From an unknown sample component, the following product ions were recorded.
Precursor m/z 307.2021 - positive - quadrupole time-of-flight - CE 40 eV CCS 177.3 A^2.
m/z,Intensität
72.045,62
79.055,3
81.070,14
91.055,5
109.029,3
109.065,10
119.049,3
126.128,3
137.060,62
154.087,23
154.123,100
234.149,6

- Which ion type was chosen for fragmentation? [M+H]+
- Which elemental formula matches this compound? C17H26N2O3
- SMILES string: C(=O)(NC1CCCC(C(=O)N(C)C)C1)c1occc1C(C)C
